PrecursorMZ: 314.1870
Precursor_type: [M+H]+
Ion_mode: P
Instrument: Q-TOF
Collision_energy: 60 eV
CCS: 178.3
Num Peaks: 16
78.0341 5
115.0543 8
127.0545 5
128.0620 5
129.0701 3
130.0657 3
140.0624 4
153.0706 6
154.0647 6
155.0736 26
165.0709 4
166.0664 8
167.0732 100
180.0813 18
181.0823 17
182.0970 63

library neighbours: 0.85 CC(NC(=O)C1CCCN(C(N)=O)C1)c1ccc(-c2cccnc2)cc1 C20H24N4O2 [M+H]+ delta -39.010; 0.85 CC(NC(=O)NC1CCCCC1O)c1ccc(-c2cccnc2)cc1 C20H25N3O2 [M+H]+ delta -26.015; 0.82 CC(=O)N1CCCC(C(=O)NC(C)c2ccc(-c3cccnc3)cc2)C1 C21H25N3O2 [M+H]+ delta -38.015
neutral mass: 313.1790
candidate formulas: C18H23N3O2 (+2.2 ppm), C8H24FN9OS (-3.6 ppm), C12H28ClN3O4 (+9.2 ppm); 25 CHNOPSFCl formulas within 10 ppm
formula: C18H23N3O2
precursor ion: C18H24N3O2+
fragments: 182.0970 C13H12N+, 180.0813 C13H10N+, 167.0732 C12H9N+, 166.0664 C12H8N+, 155.0736 C11H9N+
smiles: CCC(CO)NC(=O)NC(C)c1ccc(-c2cccnc2)cc1
